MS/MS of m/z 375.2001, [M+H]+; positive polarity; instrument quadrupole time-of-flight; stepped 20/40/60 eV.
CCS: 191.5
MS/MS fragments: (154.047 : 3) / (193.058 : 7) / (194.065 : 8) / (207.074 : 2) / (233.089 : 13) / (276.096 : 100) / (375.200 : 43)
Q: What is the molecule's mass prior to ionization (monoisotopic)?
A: 374.1918
Q: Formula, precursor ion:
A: C20H25F2N4O+
Q: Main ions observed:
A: 276.096 C14H12F2N3O+, 233.089 C13H11F2N2+, 194.065 C10H8F2N2+
Q: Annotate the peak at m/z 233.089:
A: C13H11F2N2+
Q: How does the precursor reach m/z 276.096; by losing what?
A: C6H13N
Q: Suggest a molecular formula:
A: C20H24F2N4O
Q: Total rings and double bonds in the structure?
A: 10
Q: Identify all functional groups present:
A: urea; benzene ring; imidazole; aryl fluoride
Q: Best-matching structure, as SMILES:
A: CCN(CC1CC1)C(=O)NC1CCc2nc(-c3ccc(F)cc3F)cn2C1
